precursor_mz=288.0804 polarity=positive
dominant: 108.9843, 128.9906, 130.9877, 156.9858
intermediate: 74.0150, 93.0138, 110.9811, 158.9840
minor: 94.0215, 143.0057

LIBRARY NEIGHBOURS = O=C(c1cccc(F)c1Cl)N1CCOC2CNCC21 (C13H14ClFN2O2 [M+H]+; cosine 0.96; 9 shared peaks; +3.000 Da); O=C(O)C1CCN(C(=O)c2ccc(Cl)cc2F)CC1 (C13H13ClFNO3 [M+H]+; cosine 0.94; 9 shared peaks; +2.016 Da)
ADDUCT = [M+H]+
NEUTRAL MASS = 287.0724
FORMULA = C13H15ClFNO3
FRAGMENTS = 156.9858 C7H3ClFO+; 128.9906 C6H3ClF+; 108.9843 C6H2Cl+
SMILES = C1(CO)CC(OC)CN1C(=O)c1ccc(Cl)cc1F
INSTRUMENT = Bruker timsTOF Pro 2
COLLISION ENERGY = 60 eV
CCS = 160.2
